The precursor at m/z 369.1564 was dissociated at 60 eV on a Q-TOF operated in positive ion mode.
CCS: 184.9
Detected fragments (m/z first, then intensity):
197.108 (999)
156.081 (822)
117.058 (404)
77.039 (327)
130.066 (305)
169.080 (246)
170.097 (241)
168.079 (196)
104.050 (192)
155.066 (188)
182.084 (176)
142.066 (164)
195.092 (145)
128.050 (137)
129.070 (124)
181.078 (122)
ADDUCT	[M+H]+
FRAGMENTS	197.108 C13H13N2+; 195.092 C13H11N2+; 182.084 C12H10N2+; 104.050 C7H6N+; 77.039 C6H5+
FORMULA	C19H20N4O4
RDBE	12
GROUPS	ester, imide, urea, benzene ring, pyrazole
SMILES	O=C1NC(=O)C(CCC(=O)OCc2nn(-c3ccccc3)c3c2CCC3)N1
